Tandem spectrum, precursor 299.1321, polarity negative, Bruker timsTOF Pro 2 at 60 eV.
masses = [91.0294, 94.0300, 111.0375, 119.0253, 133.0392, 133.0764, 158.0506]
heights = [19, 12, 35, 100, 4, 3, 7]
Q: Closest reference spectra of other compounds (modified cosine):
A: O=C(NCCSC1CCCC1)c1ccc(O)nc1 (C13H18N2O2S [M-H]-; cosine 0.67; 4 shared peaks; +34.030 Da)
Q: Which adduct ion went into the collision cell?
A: [M-H]-
Q: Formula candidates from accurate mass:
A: C8H19ClF2N8 (+1.5 ppm), C16H17FN4O (+2.5 ppm), C10H22ClFN4O3 (+9.8 ppm); 33 CHNOPSFCl formulas within 10 ppm
Q: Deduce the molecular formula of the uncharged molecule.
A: C16H17FN4O
Q: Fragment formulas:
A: 158.0506 C9H6N2O-; 133.0392 C7H5N2O-; 119.0253 C6H3N2O-; 111.0375 C5H4FN2-; 91.0294 C5H3N2-
Q: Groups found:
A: amide; pyridine; pyrrolidine; aryl fluoride
Q: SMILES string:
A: CC1CN(c2ccccn2)CC1C(=O)Nc1ccncc1F
Q: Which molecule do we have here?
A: (3S,4S)-N-(3-fluoropyridin-4-yl)-4-methyl-1-(pyridin-2-yl)pyrrolidine-3-carboxamide
